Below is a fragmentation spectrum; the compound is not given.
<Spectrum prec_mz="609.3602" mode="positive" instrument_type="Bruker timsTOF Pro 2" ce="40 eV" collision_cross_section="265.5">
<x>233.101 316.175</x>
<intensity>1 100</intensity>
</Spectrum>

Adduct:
[2M+Na]+
Assigned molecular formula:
C14H23N5O2
Predicted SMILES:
CC(NC(=O)c1cn(C2CCNCC2)nn1)C1CCCO1
Record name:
N-[1-(oxolan-2-yl)ethyl]-1-(piperidin-4-yl)-1H-1,2,3-triazole-4-carboxamide
